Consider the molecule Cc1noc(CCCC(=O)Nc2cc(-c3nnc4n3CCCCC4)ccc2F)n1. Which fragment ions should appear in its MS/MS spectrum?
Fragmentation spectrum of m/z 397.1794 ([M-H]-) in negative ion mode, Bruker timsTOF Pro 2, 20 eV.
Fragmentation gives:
strong (>30%): 97.040 245.121 267.126 397.179
weak (<5%): 377.173
CCS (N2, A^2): 204.2
